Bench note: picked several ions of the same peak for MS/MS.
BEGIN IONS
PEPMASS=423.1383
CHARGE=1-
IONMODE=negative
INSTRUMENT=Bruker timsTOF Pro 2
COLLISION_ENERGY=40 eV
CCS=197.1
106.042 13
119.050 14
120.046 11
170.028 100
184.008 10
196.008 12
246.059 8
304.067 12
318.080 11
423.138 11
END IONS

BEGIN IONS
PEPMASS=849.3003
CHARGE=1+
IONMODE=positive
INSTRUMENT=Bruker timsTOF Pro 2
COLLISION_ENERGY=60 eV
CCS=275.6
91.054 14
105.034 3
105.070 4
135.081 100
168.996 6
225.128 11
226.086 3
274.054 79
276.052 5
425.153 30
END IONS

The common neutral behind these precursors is 424.1456 from 423.1383 as [M-H]-; 424.1465 from 849.3003 as [2M+H]+.
Molecular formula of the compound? C23H24N2O4S. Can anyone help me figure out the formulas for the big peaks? from the [M-H]- precursor, 304.067 C15H14NO4S-, 196.008 C8H6NO3S-, 170.028 C7H8NO2S-, 119.050 C8H7O-, 106.042 C7H6O-. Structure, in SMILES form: COc1ccccc1CCNC(=O)c1cccc(S(=O)(=O)NCc2ccccc2)c1.
